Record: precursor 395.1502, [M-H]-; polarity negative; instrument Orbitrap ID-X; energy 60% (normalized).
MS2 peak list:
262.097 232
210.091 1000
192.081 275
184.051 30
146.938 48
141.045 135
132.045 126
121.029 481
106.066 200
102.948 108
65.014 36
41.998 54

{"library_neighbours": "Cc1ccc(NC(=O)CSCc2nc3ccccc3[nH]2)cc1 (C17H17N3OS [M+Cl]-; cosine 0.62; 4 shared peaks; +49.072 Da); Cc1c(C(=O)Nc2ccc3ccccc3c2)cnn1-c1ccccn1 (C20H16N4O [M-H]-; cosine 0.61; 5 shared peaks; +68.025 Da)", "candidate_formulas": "C21H26F2O3S (+1.0 ppm), C13H22F2N6O6 (+1.5 ppm), C24H20N4O2 (-2.9 ppm), C14H29ClF3N2O3P (+4.6 ppm); 65 CHNOPSFCl formulas within 5 ppm", "formula": "C24H20N4O2", "groups": "amide, benzene ring, pyrazole", "smiles": "Cc1ccccc1NC(=O)c1cnn(-c2ccccc2)c1NC(=O)c1ccccc1"}
